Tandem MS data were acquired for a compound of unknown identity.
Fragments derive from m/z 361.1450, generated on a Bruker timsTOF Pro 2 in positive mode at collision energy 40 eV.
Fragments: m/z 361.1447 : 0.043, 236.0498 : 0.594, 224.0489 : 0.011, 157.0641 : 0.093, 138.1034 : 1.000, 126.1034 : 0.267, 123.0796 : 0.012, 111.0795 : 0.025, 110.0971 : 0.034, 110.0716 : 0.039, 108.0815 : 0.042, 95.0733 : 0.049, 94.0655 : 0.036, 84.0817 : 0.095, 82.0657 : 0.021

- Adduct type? [M+H]+
- Which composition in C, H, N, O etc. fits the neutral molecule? C16H20N6O2S
- Please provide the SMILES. CC(C)c1nnc(CNc2ncnc3ccc(S(C)(=O)=O)cc23)n1C
